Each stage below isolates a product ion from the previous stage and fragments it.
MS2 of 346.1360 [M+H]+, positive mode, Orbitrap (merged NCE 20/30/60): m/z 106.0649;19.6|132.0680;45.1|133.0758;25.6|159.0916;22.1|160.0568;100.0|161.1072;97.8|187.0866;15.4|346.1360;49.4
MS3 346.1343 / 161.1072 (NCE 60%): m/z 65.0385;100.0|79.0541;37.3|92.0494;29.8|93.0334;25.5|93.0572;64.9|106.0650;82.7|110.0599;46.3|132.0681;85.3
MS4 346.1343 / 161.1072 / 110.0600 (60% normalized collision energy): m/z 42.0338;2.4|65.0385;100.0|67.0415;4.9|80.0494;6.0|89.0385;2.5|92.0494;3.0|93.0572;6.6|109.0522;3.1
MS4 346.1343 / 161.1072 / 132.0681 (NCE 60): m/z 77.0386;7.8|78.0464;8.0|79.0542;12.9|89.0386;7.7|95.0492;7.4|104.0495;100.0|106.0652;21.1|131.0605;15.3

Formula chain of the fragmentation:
C18H18F2N3O2+, minus C8H5F2NO2 gives C10H13N2+, minus C2H5 gives C8H8N2+
{"formula": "C18H17F2N3O2", "smiles": "CCn1cc(NC(=O)Nc2ccc(OC(F)F)cc2)c2ccccc21"}
